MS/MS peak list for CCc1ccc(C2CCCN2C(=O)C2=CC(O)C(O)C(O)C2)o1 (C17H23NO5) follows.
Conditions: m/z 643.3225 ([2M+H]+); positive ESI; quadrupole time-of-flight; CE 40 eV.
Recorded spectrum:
• 83.0496 — 0.02
• 111.0447 — 0.03
• 139.0399 — 0.09
• 149.0967 — 0.12
• 157.0504 — 0.30
• 208.0983 — 0.02
• 226.1084 — 1.00
• 286.1442 — 0.02
• 304.1545 — 0.03
• 322.1668 — 0.30
